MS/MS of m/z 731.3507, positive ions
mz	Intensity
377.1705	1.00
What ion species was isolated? [2M+Na]+
Suggest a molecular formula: C18H22N6O2
Top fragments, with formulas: 377.1705 C18H22N6NaO2+
Total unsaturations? 11
MS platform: Bruker timsTOF Pro 2
Which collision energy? 40 eV
Collision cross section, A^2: 271.9
